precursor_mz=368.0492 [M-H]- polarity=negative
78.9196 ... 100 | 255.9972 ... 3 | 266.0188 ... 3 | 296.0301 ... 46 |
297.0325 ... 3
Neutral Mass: 369.0576
Formula: C16H20BrNO4
Fragments: 296.0301 C13H15BrNO2-; 266.0188 C12H13BrNO-; 255.9972 C10H11BrNO2-; 78.9196 Br-
Smiles: CC1CC(C(=O)N(CCC(=O)O)Cc2cccc(Br)c2)CO1
Name: 3-{N-[(3-bromophenyl)methyl]-1-(5-methyloxolan-3-yl)formamido}propanoic acid
Instrument: Bruker timsTOF Pro 2
Collision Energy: 40 eV
Ccs: 184.8
